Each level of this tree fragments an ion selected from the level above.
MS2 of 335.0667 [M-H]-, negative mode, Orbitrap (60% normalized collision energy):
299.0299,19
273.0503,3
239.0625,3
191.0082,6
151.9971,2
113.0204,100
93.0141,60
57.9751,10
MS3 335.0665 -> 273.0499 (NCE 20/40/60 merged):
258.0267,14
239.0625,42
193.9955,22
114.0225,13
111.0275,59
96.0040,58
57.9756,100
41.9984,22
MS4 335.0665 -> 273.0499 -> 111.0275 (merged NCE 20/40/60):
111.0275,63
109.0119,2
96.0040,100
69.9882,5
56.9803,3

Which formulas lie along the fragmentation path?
C16H13F2N2O2S- -(C2H3FO)-> C14H10FN2OS-
Formula: C16H14F2N2O2S
Smiles: CC1(C)CC(=O)c2sc(NC(=O)c3c(F)cccc3F)nc2C1
